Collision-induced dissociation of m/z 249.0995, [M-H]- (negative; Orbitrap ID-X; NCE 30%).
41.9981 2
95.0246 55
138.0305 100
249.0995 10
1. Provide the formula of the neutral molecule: C11H14N4O3
2. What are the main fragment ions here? 138.0305 C5H4N3O2-, 95.0246 C4H3N2O-
3. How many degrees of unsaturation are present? 7
4. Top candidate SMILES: CN1CCC(CNC(=O)c2cc(=O)[nH]cn2)C1=O
